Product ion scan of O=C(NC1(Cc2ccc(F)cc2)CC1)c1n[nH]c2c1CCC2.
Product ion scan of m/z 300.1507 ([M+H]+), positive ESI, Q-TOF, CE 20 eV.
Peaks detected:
strong (>30%): 135.0558 [C7H7N2O+] 166.1032 [C10H13FN+]
medium (5-30%): 283.1247 [C17H16FN2O+] 300.1509 [C17H19FN3O+]
Ion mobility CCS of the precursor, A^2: 168.7
